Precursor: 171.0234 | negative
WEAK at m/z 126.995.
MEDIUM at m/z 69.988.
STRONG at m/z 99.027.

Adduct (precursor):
[M-H]-
Uncharged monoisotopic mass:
172.0306
Give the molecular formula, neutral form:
C6H8N2O2S
Putative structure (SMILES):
CCCc1nnsc1C(=O)O
MS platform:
Orbitrap ID-X
CE:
NCE 20
